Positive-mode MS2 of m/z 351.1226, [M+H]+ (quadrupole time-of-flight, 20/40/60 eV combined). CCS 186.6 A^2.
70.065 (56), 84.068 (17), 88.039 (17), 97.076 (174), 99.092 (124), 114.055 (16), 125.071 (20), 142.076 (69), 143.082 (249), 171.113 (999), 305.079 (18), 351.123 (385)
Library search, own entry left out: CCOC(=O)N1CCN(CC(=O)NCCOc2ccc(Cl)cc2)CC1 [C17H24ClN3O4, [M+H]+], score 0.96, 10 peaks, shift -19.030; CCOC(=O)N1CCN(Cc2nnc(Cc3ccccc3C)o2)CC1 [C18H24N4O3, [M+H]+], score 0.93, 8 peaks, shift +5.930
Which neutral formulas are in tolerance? C12H20FN4O5P (-0.6 ppm), C16H19ClN4O3 (+2.2 ppm), C16H21F3O3S (-2.9 ppm), C25H18S (+6.9 ppm), C10H24Cl2N4O5 (+8.4 ppm); 101 CHNOPSFCl formulas within 10 ppm
What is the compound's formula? C16H19ClN4O3
Peak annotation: 171.113 C8H15N2O2+, 143.082 C6H11N2O2+, 142.076 C6H10N2O2+, 99.092 C5H11N2+, 97.076 C5H9N2+, 70.065 C4H8N+
How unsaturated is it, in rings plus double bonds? 9
What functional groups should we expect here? tertiary amine, carbamate, benzene ring, piperazine, pyrimidine, aryl chloride
Identify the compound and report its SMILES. CCOC(=O)N1CCN(Cc2nc3ccc(Cl)cc3c(=O)[nH]2)CC1
What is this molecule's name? ethyl 4-[(6-chloro-4-oxo-3,4-dihydroquinazolin-2-yl)methyl]piperazine-1-carboxylate
